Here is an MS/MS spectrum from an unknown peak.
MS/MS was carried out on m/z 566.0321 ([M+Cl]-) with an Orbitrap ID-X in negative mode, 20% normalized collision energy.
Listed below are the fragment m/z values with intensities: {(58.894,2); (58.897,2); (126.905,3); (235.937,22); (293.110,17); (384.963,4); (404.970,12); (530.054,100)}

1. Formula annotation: C21H21F3IN3O2
2. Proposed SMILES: O=C(c1ccc(F)c(F)c1Nc1ccc(I)cc1F)N1CC(O)(C2CCCCN2)C1
3. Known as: Cobimetinib
